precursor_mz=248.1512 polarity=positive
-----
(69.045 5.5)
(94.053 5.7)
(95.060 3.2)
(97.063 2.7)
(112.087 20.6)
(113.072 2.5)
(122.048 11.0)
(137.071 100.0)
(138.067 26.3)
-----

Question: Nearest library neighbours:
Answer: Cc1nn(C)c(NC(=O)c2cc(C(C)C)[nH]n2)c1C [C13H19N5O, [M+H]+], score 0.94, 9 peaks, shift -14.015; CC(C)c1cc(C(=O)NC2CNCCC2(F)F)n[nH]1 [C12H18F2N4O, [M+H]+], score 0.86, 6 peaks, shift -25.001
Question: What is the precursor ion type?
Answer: [M+H]+
Question: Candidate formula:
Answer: C12H17N5O
Question: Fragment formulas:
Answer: 138.067 C6H8N3O+, 137.071 C7H9N2O+, 112.087 C5H10N3+
Question: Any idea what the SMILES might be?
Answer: Cc1cc(NC(=O)c2cc(C(C)C)[nH]n2)n(C)n1
Question: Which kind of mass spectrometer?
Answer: Bruker timsTOF Pro 2
Question: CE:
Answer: 40 eV
Question: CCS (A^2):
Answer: 161.0
